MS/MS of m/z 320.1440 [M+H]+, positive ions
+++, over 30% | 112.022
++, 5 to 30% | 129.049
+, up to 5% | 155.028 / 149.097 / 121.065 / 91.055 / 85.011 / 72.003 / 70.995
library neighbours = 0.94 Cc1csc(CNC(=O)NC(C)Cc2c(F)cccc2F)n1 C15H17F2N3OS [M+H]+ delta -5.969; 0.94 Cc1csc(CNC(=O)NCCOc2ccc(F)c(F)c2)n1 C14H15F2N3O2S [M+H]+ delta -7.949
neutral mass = 319.1354
formula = C16H21N3O2S
smiles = Cc1ccc(OCC(C)NC(=O)NCc2nc(C)cs2)cc1
instrument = Bruker timsTOF Pro 2
collision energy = 40 eV
